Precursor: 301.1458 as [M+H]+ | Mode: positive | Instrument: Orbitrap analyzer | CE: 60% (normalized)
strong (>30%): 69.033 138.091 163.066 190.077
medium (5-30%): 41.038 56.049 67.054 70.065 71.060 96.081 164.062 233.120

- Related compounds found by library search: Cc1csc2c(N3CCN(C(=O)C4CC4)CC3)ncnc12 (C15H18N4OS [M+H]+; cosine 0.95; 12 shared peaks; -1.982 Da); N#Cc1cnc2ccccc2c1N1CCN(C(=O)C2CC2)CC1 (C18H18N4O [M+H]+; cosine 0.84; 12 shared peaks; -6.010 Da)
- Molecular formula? C16H17FN4O
- Notes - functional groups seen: amide; benzene ring; piperazine; pyrimidine; aryl fluoride
- Write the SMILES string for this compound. O=C(C1CC1)N1CCN(c2ncnc3ccc(F)cc23)CC1
